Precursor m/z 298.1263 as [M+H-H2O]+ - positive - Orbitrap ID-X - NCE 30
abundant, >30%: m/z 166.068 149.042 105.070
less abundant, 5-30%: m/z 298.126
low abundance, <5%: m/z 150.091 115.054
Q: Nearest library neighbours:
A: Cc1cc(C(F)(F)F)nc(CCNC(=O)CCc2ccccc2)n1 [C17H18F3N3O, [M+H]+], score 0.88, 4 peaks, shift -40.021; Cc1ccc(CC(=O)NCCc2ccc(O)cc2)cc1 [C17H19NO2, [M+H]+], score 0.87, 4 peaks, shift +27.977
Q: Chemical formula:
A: C18H21NO2S
Q: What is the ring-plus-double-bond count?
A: 9
Q: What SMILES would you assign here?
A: Cc1cccc(CC(=O)NCC2(O)CCCc3sccc32)c1
